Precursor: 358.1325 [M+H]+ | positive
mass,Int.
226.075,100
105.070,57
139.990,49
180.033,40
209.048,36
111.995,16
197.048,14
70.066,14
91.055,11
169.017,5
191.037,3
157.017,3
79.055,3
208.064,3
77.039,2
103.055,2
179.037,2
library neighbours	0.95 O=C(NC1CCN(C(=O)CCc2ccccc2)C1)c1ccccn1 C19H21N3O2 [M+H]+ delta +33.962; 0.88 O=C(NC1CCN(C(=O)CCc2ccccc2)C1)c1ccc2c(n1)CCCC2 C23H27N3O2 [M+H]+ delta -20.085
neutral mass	357.1244
candidate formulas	C17H19N5O2S (-2.0 ppm), C19H20ClN3O2 (+2.3 ppm), C11H25Cl2N7S (-4.8 ppm), C14H18ClF2N7 (-7.9 ppm); 73 CHNOPSFCl formulas within 10 ppm
formula	C19H20ClN3O2
fragments	226.075 C10H13ClN3O+, 209.048 C10H10ClN2O+, 197.048 C9H10ClN2O+, 180.033 C8H7ClN3+, 139.990 C6H3ClNO+, 111.995 C5H3ClN+, 105.070 C8H9+, 70.066 C4H8N+
smiles	O=C(NC1CCN(C(=O)CCc2ccccc2)C1)c1ccc(Cl)cn1
instrument	Bruker timsTOF Pro 2
collision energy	40 eV
ccs	185.6
